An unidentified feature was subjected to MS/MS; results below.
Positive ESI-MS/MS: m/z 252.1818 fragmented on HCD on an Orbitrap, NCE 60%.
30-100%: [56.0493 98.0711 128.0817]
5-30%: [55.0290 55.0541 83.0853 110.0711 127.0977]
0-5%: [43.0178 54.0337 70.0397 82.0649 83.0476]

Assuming [M+H]+, what neutral mass results? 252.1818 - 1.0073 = 251.1745 Da.
A 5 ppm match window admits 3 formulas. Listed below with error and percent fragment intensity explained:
C12H21N5O -0.3 ppm, 100%
C9H22FN5O2 -4.9 ppm, 29%
C11H25NO5 +5.0 ppm, 0%
Best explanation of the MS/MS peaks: C12H21N5O (-0.3 ppm, RDBE 5).
What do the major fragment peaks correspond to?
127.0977 C5H11N4+, loss of C7H11NO
110.0711 C5H8N3+, loss of C7H14N2O
98.0711 C4H8N3+, loss of C8H14N2O
83.0853 C6H11+, loss of C6H11N5O
56.0493 C3H6N+, loss of C9H16N4O
55.0541 C4H7+, loss of C8H15N5O
55.0290 C2H3N2+, loss of C10H19N3O
Which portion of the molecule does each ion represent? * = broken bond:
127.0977 *NCc1nc(CC)n[nH]1
110.0711 *Cc1nc(CC)n[nH]1
98.0711 *c1nc(CC)n[nH]1
83.0853 *C1(C)CCCC1
The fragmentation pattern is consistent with CCc1n[nH]c(CNC(=O)NC2(C)CCCC2)n1, formula C12H21N5O.
